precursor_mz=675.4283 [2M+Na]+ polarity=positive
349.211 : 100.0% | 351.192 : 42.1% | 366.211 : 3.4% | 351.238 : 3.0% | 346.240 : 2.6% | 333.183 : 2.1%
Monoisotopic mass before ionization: 326.2206. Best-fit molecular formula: C17H30N2O4. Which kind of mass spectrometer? Bruker timsTOF Pro 2. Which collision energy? 20 eV. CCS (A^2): 258.1.
